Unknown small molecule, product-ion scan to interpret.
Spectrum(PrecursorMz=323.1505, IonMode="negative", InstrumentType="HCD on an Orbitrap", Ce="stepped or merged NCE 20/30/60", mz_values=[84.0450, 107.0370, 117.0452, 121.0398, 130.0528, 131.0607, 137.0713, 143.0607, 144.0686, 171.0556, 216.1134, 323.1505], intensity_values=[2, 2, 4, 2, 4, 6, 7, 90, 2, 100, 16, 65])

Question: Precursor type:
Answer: [M-H]-
Question: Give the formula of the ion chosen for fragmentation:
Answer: C18H19N4O2-
Question: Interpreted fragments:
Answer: 216.1134 C12H14N3O-; 171.0556 C10H7N2O-; 143.0607 C9H7N2-
Question: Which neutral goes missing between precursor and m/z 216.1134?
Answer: C6H5NO
Question: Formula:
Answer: C18H20N4O2
Question: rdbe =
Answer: 11
Question: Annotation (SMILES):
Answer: COc1ncccc1CN(C)C(=O)CCc1nc2ccccc2[nH]1
Question: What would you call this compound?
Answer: 3-(1H-1,3-BENZODIAZOL-2-YL)-N-[(2-METHOXYPYRIDIN-3-YL)METHYL]-N-METHYLPROPANAMIDE
